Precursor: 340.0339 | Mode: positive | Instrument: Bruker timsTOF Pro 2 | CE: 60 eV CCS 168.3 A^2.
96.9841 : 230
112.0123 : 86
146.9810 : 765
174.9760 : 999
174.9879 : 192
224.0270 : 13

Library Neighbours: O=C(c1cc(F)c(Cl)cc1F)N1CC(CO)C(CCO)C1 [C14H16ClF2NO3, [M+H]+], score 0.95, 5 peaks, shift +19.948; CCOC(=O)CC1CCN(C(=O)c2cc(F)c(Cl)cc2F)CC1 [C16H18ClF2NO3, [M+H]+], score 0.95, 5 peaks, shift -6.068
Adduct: [M+H]+
Formula: C11H12ClF2N3O3S
Groups: amide, sulfonamide, benzene ring, piperazine, aryl fluoride, aryl chloride
Smiles: NS(=O)(=O)N1CCN(C(=O)c2cc(F)c(Cl)cc2F)CC1
